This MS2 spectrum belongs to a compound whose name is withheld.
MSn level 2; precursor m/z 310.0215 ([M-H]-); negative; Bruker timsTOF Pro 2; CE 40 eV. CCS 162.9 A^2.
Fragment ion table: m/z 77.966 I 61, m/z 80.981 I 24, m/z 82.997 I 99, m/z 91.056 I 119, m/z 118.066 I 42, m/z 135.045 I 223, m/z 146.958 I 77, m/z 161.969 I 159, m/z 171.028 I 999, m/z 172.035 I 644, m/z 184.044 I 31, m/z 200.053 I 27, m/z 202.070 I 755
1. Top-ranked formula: C13H13NO4S2
2. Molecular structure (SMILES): S(=O)(=O)(NCCc1cccc(C(=O)O)c1)c1cccs1
3. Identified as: 3-[2-(thiophene-2-sulfonamido)ethyl]benzoic acid
